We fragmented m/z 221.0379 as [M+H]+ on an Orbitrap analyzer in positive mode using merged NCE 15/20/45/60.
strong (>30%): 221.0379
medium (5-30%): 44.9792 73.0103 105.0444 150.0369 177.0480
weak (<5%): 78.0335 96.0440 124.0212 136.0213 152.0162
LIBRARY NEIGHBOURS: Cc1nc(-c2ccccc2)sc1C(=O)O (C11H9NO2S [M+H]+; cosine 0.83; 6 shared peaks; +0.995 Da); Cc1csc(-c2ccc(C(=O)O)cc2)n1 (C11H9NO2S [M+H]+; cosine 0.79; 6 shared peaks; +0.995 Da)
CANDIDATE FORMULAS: C10H8N2O2S (-0.1 ppm), C10H5F5 (-2.4 ppm), C7H12ClF3S (+2.7 ppm), C5H11F3N2S2 (-4.3 ppm), C7H6F2N2O4 (+4.8 ppm); 11 CHNOPSFCl formulas within 5 ppm
FORMULA: C10H8N2O2S
FRAGMENTS: 177.0480 C9H9N2S+
SMILES: s1c(-c2cccnc2)nc(C)c1C(=O)O
